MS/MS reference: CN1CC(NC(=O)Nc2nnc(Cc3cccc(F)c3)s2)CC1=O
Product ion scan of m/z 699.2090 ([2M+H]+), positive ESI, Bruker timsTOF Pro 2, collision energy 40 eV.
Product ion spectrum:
98.0611 7 C5H8NO+
115.0869 44 C5H11N2O+
141.0664 31 C6H9N2O2+
210.0499 100 C9H9FN3S+
253.0558 12 C10H10FN4OS+
